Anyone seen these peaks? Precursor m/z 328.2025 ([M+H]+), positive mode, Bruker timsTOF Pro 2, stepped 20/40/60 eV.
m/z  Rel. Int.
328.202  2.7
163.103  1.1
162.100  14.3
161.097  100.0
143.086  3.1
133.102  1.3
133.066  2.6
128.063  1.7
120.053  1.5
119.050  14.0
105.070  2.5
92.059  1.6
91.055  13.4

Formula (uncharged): C19H25N3O2. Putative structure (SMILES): Cn1ccnc1C1OCCC1NCc1ccc2c(c1)CC(C)(C)O2.
